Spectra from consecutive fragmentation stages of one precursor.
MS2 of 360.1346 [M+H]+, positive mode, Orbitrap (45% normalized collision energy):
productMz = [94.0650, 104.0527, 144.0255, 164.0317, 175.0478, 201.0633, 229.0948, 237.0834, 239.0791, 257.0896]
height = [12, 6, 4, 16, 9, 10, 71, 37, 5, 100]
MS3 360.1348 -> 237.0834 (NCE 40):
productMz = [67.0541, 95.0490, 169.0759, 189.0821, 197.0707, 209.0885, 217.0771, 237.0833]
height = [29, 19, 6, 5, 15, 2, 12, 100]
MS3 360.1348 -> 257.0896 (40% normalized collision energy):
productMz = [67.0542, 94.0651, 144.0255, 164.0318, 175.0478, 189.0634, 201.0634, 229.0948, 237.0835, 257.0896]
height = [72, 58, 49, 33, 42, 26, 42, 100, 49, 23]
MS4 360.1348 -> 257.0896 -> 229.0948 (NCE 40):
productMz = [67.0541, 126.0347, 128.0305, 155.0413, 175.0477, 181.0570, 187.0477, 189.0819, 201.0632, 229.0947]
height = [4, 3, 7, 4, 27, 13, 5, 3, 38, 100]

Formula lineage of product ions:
C16H21F3N3OS+ -(C4H10FNS)-> C12H11F2N2O+
C16H21F3N3OS+ -(C4H9NS)-> C12H12F3N2O+ -(CO)-> C11H12F3N2+
FORMULA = C16H20F3N3OS
NAME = 4-{1-[3-(trifluoromethyl)pyridin-2-yl]piperidine-3-carbonyl}thiomorpholine
SMILES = O=C(C1CCCN(c2ncccc2C(F)(F)F)C1)N1CCSCC1
